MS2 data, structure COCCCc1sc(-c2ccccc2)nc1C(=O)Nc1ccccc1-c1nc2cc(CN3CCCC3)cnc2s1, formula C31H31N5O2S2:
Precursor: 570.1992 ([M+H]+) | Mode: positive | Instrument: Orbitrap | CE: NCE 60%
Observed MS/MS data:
{97.0104, 0.66};
{121.0105, 0.51};
{122.9897, 0.15};
{198.0374, 0.23} "C12H8NS+";
{200.0531, 1.00} "C12H10NS+";
{202.0324, 0.39} "C11H8NOS+";
{252.0596, 0.15} "C14H10N3S+";
{268.0547, 0.17} "C14H10N3OS+"
